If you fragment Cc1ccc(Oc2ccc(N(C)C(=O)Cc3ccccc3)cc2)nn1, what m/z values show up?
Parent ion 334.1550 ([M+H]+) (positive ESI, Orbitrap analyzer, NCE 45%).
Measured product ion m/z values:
79.054:7 91.054:75 106.065:100 107.072:10 111.055:46 121.076:7 132.080:5 201.090:13 203.081:6 214.097:6 216.113:96 224.107:6
